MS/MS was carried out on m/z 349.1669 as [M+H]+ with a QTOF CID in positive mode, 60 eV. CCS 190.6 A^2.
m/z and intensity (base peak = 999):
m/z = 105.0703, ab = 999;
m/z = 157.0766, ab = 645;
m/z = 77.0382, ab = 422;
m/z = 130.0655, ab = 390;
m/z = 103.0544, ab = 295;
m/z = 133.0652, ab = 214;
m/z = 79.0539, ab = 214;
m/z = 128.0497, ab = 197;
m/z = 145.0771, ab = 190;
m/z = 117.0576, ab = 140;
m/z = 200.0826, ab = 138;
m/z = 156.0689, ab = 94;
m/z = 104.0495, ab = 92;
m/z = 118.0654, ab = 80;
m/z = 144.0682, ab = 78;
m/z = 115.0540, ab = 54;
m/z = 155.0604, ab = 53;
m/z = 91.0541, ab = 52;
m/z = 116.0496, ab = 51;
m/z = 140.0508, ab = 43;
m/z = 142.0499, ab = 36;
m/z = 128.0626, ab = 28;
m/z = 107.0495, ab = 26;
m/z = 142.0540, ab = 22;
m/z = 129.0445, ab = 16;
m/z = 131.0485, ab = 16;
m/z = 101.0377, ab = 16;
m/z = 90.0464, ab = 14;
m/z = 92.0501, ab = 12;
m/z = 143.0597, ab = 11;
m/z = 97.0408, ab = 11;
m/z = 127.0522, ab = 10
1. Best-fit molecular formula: C20H20N4O2
2. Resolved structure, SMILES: O=C(NCc1cnn(-c2ccccc2)c1)NC1CCOc2ccccc21
3. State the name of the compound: 1-(3,4-dihydro-2H-1-benzopyran-4-yl)-3-[(1-phenyl-1H-pyrazol-4-yl)methyl]urea
